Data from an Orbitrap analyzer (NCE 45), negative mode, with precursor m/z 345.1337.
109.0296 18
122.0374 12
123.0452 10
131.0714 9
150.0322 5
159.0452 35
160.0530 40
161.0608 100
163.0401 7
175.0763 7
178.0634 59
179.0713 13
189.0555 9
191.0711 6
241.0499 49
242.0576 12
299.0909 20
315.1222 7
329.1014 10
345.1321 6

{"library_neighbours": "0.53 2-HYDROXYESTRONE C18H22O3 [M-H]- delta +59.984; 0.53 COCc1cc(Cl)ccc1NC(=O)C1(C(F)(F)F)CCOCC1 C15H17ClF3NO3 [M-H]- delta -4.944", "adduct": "[M-H]-", "formula": "C19H22O6", "precursor_ion": "C19H21O6-", "fragments": "299.0909 C17H15O5-; 178.0634 C10H10O3-; 161.0608 C10H9O2-; 160.0530 C10H8O2-; 159.0452 C10H7O2-", "class": "Furanoid lignans / Tetrahydrofuran lignans", "np_class": "Shikimates and Phenylpropanoids; Lignans; Furanoid lignans", "groups": "phenol, alcohol, methoxy, benzene ring", "smiles": "c1(OC)cc(CC2COC(c3ccc(O)c(O)c3)C2CO)ccc1O", "name": "Taxiresinol", "main_genus": "Taxus"}
